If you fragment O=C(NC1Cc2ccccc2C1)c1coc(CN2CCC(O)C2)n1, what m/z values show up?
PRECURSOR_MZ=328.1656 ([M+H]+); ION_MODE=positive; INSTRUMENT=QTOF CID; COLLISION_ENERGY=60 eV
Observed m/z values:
100.0764[100.0] (C5H10NO+); 82.0655[17.0] (C5H8N+); 70.0655[5.5] (C4H8N+); 115.0553[2.6] (C9H7+); 117.0715[2.3] (C9H9+)
CCS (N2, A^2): 181.6
